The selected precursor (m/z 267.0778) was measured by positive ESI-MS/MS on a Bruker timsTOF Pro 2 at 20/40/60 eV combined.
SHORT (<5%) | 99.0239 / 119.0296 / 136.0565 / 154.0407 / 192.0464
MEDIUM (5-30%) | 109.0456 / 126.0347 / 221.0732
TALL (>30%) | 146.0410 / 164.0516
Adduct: [M+H]+
Candidate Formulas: C12H11FN2O4 (+0.9 ppm), C9H15ClF4O2 (+3.2 ppm), C8H15F4O3P (+3.9 ppm), C10H11ClN6O (+8.4 ppm), C12H11F5O (-9.3 ppm); 32 CHNOPSFCl formulas within 10 ppm
Formula: C12H11FN2O4
Fragments: 221.0732 C11H10FN2O2+, 192.0464 C10H7FNO2+, 164.0516 C9H7FNO+, 146.0410 C9H5FN+, 136.0565 C8H7FN+, 119.0296 C8H4F+, 109.0456 C7H6F+
Neutral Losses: CH2O2 (formic acid (or H2O + CO)) to 221.0732; C2H5NO2 (glycine) to 192.0464
Smiles: O=C(NCC(=O)O)C1CC(=O)Nc2cc(F)ccc21
Name: 2-[(7-fluoro-2-oxo-1,2,3,4-tetrahydroquinolin-4-yl)formamido]acetic acid
